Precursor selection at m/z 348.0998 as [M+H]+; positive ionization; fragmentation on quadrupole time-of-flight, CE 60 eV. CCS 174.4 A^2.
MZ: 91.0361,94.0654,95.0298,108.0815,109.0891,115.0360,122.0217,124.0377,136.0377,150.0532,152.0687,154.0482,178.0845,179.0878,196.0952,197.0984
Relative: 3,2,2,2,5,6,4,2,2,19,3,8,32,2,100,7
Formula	C14H16F3N3O2S
Smiles	CC(c1nc(-c2cccs2)no1)N1CCCC(O)(C(F)(F)F)C1
